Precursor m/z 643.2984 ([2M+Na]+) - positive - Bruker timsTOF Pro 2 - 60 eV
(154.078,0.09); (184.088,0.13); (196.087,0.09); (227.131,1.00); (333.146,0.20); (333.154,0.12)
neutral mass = 310.1554
formula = C13H19FN6O2
fragments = 227.131 C10H16FN4O+; 184.088 C8H11FN3O+; 154.078 C7H9FN3+
groups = tertiary amine; pyrrolidine
smiles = Cc1noc(CN(C)CC2CC(F)CN2c2nnc(C)o2)n1
